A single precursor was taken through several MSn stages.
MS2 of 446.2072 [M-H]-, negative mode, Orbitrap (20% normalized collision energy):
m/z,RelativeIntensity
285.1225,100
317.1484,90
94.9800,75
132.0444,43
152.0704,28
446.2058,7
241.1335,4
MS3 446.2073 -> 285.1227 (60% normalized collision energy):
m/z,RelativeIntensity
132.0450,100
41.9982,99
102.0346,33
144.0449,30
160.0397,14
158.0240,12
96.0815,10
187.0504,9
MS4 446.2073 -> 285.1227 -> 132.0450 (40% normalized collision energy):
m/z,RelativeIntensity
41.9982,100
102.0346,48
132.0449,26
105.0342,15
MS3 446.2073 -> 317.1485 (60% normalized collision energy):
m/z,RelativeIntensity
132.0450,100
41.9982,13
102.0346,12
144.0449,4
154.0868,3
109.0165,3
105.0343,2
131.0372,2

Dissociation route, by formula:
C26H28N3O4- -(C10H11NO)-> C16H17N2O3- -(C8H11NO2)-> C8H6NO-
C26H28N3O4- -(C9H7N)-> C17H21N2O4-
MolecularFormula: C26H29N3O4
Ontology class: Organic acids and derivatives / Carboxylic acids and derivatives
Exam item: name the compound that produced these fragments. EiM08-03966
Give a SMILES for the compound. COC(=O)C(Cc1c[nH]c2ccccc12)NC(=O)C(CC(C)C)N1Cc2ccccc2C1=O
